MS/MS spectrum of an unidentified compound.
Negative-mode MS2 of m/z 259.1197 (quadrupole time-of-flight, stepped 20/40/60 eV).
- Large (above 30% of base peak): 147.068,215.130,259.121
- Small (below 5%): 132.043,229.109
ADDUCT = [M-H]-
PRECURSOR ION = C13H15N4O2-
NEUTRAL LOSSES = CO2 (carbon dioxide) to 215.130
FORMULA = C13H16N4O2
RDBE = 8
GROUPS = carboxylic acid, pyrrolidine, pyrazole
SMILES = Cc1cc2c(N3CCC(C)(C(=O)O)C3)nccn2n1
